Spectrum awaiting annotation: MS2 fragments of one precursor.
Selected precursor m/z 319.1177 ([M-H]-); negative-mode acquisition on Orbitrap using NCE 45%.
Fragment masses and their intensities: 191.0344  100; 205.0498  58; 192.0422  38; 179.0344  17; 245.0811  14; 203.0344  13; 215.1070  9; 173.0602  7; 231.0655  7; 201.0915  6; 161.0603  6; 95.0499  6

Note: [M-H]- assumed; M = 319.1177 + 1.0073 = 320.1250 Da.
With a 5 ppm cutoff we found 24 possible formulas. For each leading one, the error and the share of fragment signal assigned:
C9H23F2N4O2PS +0.7 ppm, 100%
C8H19F3N6O2S +2.3 ppm, 95%
C15H22F2O3S -2.5 ppm, 92%
C17H20O6 -3.2 ppm, 100%
Rather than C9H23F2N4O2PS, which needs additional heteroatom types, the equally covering C17H20O6 is selected (-3.2 ppm, RDBE 8).
Subformula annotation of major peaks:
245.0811 C14H13O4-, loss of C3H6O2
205.0498 C11H9O4-, loss of C6H10O2
192.0422 C10H8O4-, loss of C7H11O2
191.0344 C10H7O4-, loss of C7H12O2
179.0344 C9H7O4-, loss of C8H12O2
Here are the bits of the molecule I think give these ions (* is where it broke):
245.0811 *C(C)=CCc1c(O)c2c(c(C)c1OC)COC2=O
205.0498 *Cc1c(O)c2c(c(C)c1OC)COC2=O
192.0422 *c1c(O)c2c(c(C)c1OC)COC2=O
191.0344 *c1c(O)c2c(c(C)c1OC)COC2=O
These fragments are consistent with mycophenolic acid, C17H20O6 (COc1c(C)c2c(c(O)c1CC=C(C)CCC(=O)O)C(=O)OC2).
To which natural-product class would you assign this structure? Polyketides > Cyclic polyketides
Occurs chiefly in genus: Penicillium
